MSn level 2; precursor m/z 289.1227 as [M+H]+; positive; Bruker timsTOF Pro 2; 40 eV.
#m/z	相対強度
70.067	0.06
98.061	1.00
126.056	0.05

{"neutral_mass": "288.1144", "candidate_formulas": "C11H18FN4O2P (+1.0 ppm), C12H17F5O2 (+1.9 ppm), C17H17FO3 (-2.6 ppm), C12H20N2O4S (+3.6 ppm), C13H21FN2S2 (+8.3 ppm); 36 CHNOPSFCl formulas within 10 ppm", "formula": "C12H20N2O4S", "diagnostic_ions": "70.067 = pyrrolinium (proline/pyrrolidine immonium)", "smiles": "O=C(CN1CCCC1=O)NCC1CCCCS1(=O)=O"}
